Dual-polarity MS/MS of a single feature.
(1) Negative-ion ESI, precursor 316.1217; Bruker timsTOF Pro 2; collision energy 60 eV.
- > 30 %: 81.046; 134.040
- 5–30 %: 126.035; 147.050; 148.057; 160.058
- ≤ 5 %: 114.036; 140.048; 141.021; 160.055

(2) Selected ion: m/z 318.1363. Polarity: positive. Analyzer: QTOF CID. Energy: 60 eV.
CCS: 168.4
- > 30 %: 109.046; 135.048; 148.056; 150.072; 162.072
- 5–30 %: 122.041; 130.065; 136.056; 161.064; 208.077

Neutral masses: 317.1290 from 316.1217 as [M-H]-; 317.1290 from 318.1363 as [M+H]+.
{"formula": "C15H16FN5O2", "fragments": "from the [M-H]- precursor, 160.058 C10H7FN-, 148.057 C9H7FN-, 147.050 C9H6FN-", "smiles": "O=C(O)C1Cc2cc(F)ccc2N(Cc2nnnn2C2CC2)C1"}
